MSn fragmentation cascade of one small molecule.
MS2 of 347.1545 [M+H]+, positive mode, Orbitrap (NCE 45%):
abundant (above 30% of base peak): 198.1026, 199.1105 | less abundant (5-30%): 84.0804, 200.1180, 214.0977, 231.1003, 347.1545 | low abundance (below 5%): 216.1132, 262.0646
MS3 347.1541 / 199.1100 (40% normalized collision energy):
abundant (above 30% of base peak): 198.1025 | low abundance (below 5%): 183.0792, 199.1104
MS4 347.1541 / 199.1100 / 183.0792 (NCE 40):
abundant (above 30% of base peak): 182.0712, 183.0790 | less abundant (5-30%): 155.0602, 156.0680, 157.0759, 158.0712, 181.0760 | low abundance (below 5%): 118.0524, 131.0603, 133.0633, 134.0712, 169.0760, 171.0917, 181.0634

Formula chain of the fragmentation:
C17H23N4O2S+, minus C5H10NO2S gives C12H13N3+, minus CH4 gives C11H9N3+
Molecular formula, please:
C17H22N4O2S
What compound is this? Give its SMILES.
Cc1cc(C)nc(Nc2ccc(S(=O)(=O)N3CCCCC3)cc2)n1
